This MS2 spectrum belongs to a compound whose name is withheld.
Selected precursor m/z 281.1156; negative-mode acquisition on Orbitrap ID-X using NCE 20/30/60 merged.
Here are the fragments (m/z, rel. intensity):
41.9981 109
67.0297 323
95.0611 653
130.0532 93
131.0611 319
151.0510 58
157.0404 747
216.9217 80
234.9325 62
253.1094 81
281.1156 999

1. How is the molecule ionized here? [M-H]-
2. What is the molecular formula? C14H14N6O
3. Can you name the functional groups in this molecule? amide; benzene ring; pyrazole
4. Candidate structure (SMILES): CCn1cc(C(=O)Nc2ccc(-n3ccnn3)cc2)cn1
